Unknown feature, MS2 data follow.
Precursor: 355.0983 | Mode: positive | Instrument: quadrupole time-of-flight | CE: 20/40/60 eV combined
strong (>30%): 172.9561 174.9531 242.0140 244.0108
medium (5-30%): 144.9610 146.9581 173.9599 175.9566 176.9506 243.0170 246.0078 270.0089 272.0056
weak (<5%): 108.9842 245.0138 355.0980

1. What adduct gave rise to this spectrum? [M+H]+
2. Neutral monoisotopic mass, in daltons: 354.0902
3. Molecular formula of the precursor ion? C17H21Cl2N2O2+
4. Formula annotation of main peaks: 270.0089 C12H10Cl2NO2+, 242.0140 C11H10Cl2NO+, 172.9561 C7H3Cl2O+, 144.9610 C6H3Cl2+
5. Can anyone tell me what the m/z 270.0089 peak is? C12H10Cl2NO2+
6. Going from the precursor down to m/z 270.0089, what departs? C5H11N
7. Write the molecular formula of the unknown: C17H20Cl2N2O2
8. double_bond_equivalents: 8
9. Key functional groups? amide, benzene ring, pyrrolidine, aryl chloride
10. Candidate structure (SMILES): O=C(NC1CCCC1)C1CCCN1C(=O)c1cc(Cl)ccc1Cl
